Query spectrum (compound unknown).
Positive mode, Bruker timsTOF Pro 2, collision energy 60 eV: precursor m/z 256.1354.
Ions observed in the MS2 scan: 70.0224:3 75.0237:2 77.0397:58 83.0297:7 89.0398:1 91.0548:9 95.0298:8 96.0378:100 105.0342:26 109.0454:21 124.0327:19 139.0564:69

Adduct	[M+H]+
Diagnostic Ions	109.0454 = fluorobenzyl
Formula	C13H18FNO3
Rdbe	5
Groups	amide; methoxy; benzene ring; aryl fluoride
Smiles	CCN(Cc1ccc(OC)c(F)c1)C(=O)COC
